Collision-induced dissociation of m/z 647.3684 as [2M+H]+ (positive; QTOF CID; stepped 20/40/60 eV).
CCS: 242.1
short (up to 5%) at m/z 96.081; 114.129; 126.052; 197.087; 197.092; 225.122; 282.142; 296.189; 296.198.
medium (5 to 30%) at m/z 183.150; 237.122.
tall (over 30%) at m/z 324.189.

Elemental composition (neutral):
C14H24F3N3O2
Tentative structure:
CC(C)N1C(=O)CN(CC(=O)N(C)CC(F)(F)F)CC1(C)C
